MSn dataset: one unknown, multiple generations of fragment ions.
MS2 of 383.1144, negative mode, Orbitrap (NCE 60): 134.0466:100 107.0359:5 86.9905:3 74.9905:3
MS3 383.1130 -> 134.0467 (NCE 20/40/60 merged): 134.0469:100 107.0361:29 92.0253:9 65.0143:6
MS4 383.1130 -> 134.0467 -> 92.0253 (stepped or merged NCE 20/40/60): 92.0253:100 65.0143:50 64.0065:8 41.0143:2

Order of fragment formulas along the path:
C14H19N6O5S- -(C9H15NO5S)-> C5H4N5- -(CH2N2)-> C4H2N3-
{"adduct": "[M-H]-", "formula": "C14H20N6O5S", "np_class": "Carbohydrates / Nucleosides", "smiles": "C(N)(CCSCC1OC(n2cnc3c(N)ncnc32)C(O)C1O)C(=O)O", "name": "S-adenosylhomocysteine", "reported_from": "Homo sapiens, Arabidopsis thaliana"}
